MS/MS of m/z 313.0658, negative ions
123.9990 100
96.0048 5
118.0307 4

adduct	[M-H]-
formula	C16H14N2O3S
fragments	123.9990 C6H4OS-; 96.0048 C5H4S-
groups	phenol; methoxy; thioether; benzene ring
smiles	COc1ccccc1-c1nnc(CSc2ccccc2O)o1
instrument	Bruker timsTOF Pro 2
collision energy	40 eV
ccs	169.5
